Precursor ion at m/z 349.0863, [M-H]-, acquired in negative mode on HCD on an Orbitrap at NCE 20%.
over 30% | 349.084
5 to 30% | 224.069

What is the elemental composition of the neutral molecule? C19H15ClN4O. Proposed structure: n1[nH]c2cc(-c3ccc(=O)n(Cc4cccc(Cl)c4)c3)ccc2c1N.
